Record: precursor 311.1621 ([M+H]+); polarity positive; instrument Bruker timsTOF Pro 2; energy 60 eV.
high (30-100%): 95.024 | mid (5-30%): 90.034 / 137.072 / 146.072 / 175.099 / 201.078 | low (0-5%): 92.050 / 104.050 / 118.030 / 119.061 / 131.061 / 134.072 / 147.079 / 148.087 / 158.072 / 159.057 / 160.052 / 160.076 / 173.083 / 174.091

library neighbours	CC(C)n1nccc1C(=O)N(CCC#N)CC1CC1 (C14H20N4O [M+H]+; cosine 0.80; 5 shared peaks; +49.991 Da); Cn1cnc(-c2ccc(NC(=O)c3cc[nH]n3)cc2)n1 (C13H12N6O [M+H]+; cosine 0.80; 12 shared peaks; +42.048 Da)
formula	C16H18N6O
precursor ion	C16H19N6O+
smiles	CCCn1cc(C(=O)Nc2cccc(-c3nncn3C)c2)cn1
